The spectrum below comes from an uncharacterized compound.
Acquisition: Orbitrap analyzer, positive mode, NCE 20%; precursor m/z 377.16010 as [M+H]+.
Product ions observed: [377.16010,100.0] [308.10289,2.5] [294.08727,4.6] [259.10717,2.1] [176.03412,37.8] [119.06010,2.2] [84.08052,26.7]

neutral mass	376.1535
precursor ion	C21H21N4O3+
fragments	176.03412 C9H6NO3+; 84.08052 C5H10N+
diagnostic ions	84.08052 = tetrahydropyridinium (piperidine type)
formula	C21H20N4O3
rdbe	14
groups	amide; lactam; benzene ring; piperidine; imidazole
name	[2-(1H-benzimidazol-2-yl)piperidin-1-yl](3-hydroxy-2H-1,4-benzoxazin-6-yl)methanone
smiles	O=C1COc2ccc(C(=O)N3CCCCC3c3nc4ccccc4[nH]3)cc2N1
